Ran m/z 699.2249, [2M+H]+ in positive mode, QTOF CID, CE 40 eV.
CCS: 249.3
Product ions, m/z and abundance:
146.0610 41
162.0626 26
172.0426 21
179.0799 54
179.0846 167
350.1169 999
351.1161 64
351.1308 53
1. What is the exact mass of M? 349.1096
2. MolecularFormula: C16H19N3O4S
3. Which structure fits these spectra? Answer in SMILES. c1(C(=O)NCC2CCCN2S(C)(=O)=O)c[nH]c2ccccc2c1=O
